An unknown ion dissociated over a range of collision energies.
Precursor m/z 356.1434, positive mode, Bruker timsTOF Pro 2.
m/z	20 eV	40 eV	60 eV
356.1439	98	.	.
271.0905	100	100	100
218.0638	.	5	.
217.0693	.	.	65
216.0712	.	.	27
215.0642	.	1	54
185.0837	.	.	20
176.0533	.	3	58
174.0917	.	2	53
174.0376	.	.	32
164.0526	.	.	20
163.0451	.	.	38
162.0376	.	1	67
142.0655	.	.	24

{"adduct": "[M+H]+", "formula": "C19H21N3O2S", "smiles": "CN1C(=O)CCc2cc(-c3csc(CCN4CCCC4=O)n3)ccc21"}
